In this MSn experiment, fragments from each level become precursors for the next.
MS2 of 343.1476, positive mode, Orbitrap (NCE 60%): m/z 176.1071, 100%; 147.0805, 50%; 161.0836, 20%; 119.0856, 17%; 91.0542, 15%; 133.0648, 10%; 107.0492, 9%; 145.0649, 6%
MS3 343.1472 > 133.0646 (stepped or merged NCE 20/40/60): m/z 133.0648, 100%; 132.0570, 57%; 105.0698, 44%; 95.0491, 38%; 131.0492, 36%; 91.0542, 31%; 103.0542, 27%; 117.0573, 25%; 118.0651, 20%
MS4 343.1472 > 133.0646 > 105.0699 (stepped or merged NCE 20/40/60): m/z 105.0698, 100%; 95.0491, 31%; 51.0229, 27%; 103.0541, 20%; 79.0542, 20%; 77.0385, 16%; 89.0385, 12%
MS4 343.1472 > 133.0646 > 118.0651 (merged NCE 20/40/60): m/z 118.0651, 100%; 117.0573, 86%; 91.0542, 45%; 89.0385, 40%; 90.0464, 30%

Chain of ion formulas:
C19H23N2O2S+ -(C10H14N2OS)-> C9H9O+ -(CO)-> C8H9+
{"adduct": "[M+H]+", "formula": "C19H22N2O2S", "smiles": "CSc1cccc(NC(=O)CN2CCc3ccc(O)cc3CC2)c1"}
